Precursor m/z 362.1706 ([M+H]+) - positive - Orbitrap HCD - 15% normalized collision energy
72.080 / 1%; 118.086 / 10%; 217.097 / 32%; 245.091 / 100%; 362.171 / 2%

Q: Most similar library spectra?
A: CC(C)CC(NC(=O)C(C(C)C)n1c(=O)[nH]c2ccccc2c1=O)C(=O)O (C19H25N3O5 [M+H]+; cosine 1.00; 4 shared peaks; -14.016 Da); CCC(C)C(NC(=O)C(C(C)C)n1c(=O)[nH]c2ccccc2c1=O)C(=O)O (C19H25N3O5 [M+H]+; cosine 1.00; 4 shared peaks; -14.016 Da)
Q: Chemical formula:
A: C18H23N3O5
Q: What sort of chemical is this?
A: Organic acids and derivatives / Carboxylic acids and derivatives
Q: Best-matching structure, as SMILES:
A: CC(C)C(NC(=O)C(C(C)C)n1c(=O)[nH]c2ccccc2c1=O)C(=O)O
